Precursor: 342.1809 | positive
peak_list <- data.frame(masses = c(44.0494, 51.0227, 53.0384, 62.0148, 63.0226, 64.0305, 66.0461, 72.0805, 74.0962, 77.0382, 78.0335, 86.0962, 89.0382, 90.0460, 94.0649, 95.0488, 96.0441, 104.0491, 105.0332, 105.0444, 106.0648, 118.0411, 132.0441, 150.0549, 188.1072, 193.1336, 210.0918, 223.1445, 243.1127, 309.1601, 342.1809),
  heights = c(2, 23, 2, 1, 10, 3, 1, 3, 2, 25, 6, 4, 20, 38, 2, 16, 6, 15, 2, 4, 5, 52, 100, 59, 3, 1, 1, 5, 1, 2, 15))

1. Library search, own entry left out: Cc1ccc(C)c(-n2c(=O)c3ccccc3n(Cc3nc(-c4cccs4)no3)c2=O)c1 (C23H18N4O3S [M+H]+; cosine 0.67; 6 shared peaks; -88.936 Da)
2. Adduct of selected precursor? [M+H]+
3. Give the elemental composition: C19H23N3O3
4. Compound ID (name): Nexturastat A
5. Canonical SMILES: CCCCN(Cc1ccc(C(=O)NO)cc1)C(=O)Nc1ccccc1
6. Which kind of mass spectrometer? Orbitrap ID-X, MSn scans merged into one pseudo-MS2
7. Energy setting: NCE 20/30/40/60 merged
